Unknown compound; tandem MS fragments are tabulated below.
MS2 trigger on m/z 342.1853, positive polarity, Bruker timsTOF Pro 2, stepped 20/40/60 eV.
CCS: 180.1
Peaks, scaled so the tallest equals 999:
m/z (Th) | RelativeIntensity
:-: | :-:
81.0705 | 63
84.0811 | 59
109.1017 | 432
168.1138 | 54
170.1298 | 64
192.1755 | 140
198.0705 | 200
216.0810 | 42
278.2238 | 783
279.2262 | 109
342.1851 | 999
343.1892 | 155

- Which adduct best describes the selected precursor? [M+H]+
- Give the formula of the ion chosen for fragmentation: C16H28N3O3S+
- Which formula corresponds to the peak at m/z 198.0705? C8H12N3OS+
- Substructure-indicative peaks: 84.0811 = tetrahydropyridinium (piperidine type)
- Formula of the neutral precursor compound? C16H27N3O3S
- Detected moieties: sulfonamide, urea, piperidine
- Annotated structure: O=C1NCCN1C1CCCN(S(=O)(=O)CC23CCC(CC2)C3)C1
